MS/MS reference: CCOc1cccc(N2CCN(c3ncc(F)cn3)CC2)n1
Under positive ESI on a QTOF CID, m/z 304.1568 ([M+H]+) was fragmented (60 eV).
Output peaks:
m [5–30 %] at m/z 66.0336, 78.0337, 86.0401, 87.0352, 92.0497, 93.0452, 99.0354, 119.0612, 123.0559, 135.0556, 138.0465, 152.0621, 166.0785.
s [> 30 %] at m/z 94.0291, 97.0200, 98.0404, 113.0514, 114.0467, 137.0714, 140.0625.
CCS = 172.2
